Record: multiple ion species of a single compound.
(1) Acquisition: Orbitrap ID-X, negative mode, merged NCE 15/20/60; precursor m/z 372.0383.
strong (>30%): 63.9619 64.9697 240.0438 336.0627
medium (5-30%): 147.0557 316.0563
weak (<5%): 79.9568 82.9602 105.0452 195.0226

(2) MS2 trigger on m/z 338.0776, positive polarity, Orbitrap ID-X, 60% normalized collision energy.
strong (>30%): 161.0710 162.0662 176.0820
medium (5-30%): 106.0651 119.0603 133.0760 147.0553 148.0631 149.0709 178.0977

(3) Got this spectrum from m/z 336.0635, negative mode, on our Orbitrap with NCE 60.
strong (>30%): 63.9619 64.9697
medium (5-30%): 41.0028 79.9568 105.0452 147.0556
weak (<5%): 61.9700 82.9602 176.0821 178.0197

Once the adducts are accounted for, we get 337.0689 from 372.0383 as [M+Cl]-, 337.0703 from 338.0776 as [M+H]+, 337.0708 from 336.0635 as [M-H]-.
formula: C12H14F3N3O3S
fragments: from the [M+Cl]- precursor, 336.0627 C12H13F3N3O3S-; 316.0563 C12H12F2N3O3S-; 147.0557 C8H7N2O-; 64.9697 HO2S-; 63.9619 O2S-
smiles: C(CC(F)(F)F)S(=O)(=O)NCc1ccc(-c2ccnn2C)o1
